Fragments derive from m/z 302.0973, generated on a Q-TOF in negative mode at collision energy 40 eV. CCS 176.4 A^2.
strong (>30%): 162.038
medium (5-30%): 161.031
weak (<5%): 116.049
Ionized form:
[M-H]-
Monoisotopic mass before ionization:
303.1041
Precursor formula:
C15H16N3O2S-
What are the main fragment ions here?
162.038 C9H8NS-; 161.031 C9H7NS-
Which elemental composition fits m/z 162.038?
C9H8NS-
For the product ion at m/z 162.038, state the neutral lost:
C6H8N2O2
Elemental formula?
C15H17N3O2S
What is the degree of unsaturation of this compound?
9
What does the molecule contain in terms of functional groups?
amide, lactam, pyridine, thiophene
Top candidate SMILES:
Cc1ccnc2sc(C(=O)NCC3CCC(=O)N3)c(C)c12
Name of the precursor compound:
3,4-dimethyl-N-{[(2R)-5-oxopyrrolidin-2-yl]methyl}thieno[2,3-b]pyridine-2-carboxamide
